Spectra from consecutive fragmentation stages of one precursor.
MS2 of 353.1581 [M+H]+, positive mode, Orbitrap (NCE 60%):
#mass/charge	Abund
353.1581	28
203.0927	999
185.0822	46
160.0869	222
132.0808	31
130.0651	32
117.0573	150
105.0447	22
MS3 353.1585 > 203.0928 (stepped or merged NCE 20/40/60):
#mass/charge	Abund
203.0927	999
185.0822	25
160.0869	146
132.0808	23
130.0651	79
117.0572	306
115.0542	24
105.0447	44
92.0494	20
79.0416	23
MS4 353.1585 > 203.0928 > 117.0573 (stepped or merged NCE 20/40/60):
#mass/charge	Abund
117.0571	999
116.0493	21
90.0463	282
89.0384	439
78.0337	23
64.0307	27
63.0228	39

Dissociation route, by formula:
C17H20F3N4O+ -(C7H9F3)-> C10H11N4O+
FORMULA: C17H19F3N4O
SMILES: Cn1nc(-c2cccnc2)cc1C(=O)NC1(C(F)(F)F)CCCCC1
